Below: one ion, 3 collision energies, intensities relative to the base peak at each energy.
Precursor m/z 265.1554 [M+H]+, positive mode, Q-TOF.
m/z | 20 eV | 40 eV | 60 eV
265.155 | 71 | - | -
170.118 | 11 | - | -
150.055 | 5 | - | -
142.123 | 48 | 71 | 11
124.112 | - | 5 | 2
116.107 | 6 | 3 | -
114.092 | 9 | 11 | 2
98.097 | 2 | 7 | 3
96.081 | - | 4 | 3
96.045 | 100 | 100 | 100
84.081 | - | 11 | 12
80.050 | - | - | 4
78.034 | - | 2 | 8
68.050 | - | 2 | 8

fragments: 170.118 C9H16NO2+, 142.123 C8H16NO+, 114.092 C6H12NO+, 96.045 C5H6NO+, 84.081 C5H10N+
formula: C14H20N2O3
smiles: CC1CN(C(=O)C(C)Oc2cccnc2)CC(C)O1
